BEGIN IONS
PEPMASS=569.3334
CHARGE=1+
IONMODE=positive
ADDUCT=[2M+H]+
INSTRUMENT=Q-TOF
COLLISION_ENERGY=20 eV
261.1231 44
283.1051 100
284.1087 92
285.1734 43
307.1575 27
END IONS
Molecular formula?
C16H20N4O
Fragment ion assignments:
285.1734 C16H21N4O+
